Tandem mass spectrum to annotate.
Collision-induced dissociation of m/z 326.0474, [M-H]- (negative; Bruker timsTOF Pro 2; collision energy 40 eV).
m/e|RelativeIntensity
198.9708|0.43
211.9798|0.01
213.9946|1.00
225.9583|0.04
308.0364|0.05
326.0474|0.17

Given [M-H]-, one obtains M = 326.0474 + 1.0073 = 327.0547 Da.
Within 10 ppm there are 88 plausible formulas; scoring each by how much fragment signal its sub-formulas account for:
C8H12F2N5O5P +0.8 ppm, 100%
C10H18NO7PS +1.6 ppm, 100%
C14H15Cl2N3O2 +1.7 ppm, 100%
C13H15ClN3O3P +2.2 ppm, 100%
C11H14N5O3PS -2.5 ppm, 100%
Parsimony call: C14H15Cl2N3O2 (+1.7 ppm, RDBE 8) beats C8H12F2N5O5P, which covers the fragments equally but needs more heteroatom kinds.
Interpretation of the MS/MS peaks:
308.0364 C14H12Cl2N3O-, loss of water (H2O)
225.9583 C8H2Cl2N3O-, loss of C6H12O
213.9946 C8H6Cl2N3-, loss of C6H8O2
Which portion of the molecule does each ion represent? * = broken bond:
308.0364 *CCC(CC*)C(=O)Nc1nc2cc(Cl)c(Cl)cc2n1C
225.9583 *C(=O)Nc1nc2cc(Cl)c(Cl)cc2n1*
213.9946 *Nc1nc2cc(Cl)c(Cl)cc2n1C
Result: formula C14H15Cl2N3O2, SMILES Cn1c(NC(=O)C2CCOCC2)nc2cc(Cl)c(Cl)cc21
